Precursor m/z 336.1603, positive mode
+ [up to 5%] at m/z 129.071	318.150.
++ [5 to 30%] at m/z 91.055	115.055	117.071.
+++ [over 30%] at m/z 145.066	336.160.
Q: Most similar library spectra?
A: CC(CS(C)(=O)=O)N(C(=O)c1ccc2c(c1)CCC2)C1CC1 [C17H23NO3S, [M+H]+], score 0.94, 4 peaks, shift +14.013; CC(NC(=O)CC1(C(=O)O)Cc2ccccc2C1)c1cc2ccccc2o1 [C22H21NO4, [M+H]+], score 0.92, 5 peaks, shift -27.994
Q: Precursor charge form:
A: [M+H]+
Q: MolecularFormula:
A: C21H21NO3
Q: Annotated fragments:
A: 318.150 C21H20NO2+; 145.066 C10H9O+; 117.071 C9H9+; 115.055 C9H7+; 91.055 C7H7+
Q: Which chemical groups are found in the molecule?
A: carboxylic acid; amide; benzene ring; pyrrolidine
Q: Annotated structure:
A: OC(=O)C1CN(C(=O)c2ccc3c(c2)CCC3)CC1c1ccccc1
Q: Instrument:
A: Bruker timsTOF Pro 2
Q: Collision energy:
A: 20/40/60 eV combined
Q: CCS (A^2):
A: 184.3
